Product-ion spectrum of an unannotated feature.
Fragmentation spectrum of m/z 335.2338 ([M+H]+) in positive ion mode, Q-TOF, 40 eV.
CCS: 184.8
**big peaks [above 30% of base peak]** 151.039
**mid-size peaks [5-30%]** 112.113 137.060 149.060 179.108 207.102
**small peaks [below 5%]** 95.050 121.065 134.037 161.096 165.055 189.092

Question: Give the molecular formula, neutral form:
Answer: C19H30N2O3
Question: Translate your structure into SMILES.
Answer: COc1ccc(C(=O)NCC2CCN(C)CC2)c(OCC(C)C)c1
